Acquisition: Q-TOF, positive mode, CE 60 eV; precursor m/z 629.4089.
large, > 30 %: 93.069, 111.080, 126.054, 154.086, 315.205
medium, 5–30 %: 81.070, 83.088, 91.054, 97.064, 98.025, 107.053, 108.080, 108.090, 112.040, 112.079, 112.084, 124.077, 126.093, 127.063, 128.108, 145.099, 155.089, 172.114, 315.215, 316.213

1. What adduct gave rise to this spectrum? [2M+H]+
2. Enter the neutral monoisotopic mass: 314.1994
3. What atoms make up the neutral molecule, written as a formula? C19H26N2O2
4. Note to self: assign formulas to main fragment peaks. 154.086 C8H12NO2+, 111.080 C7H11O+, 93.069 C7H9+
5. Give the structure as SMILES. Cc1ccccc1C1(CNC(=O)N2CCC3(CCOC3)C2)CC1
